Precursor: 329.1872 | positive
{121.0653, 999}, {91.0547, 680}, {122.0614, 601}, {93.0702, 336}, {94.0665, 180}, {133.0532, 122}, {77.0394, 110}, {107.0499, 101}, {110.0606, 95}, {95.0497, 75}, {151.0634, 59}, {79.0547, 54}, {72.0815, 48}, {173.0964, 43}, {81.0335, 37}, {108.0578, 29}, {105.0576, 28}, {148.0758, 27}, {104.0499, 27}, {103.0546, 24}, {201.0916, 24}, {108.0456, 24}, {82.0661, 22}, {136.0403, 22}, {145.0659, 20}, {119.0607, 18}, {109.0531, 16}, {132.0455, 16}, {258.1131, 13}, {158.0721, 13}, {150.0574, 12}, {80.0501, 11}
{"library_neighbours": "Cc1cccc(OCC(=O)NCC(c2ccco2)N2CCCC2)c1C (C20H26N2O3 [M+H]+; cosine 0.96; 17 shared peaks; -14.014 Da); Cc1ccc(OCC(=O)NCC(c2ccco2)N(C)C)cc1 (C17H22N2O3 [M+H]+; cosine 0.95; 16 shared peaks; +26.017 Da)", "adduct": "[M+H]+", "formula": "C19H24N2O3", "diagnostic_ions": "77.0394 = phenyl", "smiles": "Cc1ccc(OCC(=O)NCC(c2ccco2)N2CCCC2)cc1", "instrument": "Bruker timsTOF Pro 2", "collision_energy": "40 eV", "ccs": "183.3"}
